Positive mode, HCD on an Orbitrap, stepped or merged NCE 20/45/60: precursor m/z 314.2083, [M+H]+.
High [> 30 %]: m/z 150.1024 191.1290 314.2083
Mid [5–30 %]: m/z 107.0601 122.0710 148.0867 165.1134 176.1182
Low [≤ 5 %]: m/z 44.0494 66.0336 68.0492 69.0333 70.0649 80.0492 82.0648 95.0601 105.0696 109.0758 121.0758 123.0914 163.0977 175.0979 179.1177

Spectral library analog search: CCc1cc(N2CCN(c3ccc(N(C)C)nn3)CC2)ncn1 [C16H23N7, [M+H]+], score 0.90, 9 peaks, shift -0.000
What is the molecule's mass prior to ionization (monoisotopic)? 313.2015
Which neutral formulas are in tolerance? C12H28FN3O5 (-0.9 ppm), C16H23N7 (-1.5 ppm), C18H26F3N (-2.3 ppm), C15H27N3O4 (+2.8 ppm), C13H29F2N3OS (+3.5 ppm)
Formula: C16H23N7
Which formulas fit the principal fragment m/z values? 191.1290 C10H15N4+, 165.1134 C8H13N4+, 150.1024 C8H12N3+
What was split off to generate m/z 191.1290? C6H9N3
Which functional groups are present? piperazine; pyrimidine
Give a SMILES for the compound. Cc1cc(N2CCN(c3ccc(N(C)C)nn3)CC2)nc(C)n1
